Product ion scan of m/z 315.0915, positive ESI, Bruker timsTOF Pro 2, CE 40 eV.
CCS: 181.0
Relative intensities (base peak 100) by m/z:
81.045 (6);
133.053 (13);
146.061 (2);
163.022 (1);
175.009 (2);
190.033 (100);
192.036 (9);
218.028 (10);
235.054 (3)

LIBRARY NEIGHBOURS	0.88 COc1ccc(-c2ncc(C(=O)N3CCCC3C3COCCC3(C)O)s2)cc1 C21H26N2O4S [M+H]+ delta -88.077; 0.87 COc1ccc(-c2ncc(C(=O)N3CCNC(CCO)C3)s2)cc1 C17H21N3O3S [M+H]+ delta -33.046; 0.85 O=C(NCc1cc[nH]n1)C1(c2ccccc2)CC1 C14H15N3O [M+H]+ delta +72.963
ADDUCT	[M+H]+
FORMULA	C15H14N4O2S
FRAGMENTS	218.028 C11H8NO2S+; 192.036 C9H8N2OS+; 190.033 C10H8NOS+; 81.045 C4H5N2+
SMILES	N(Cc1ncc[nH]1)C(=O)c1cnc(-c2ccc(OC)cc2)s1
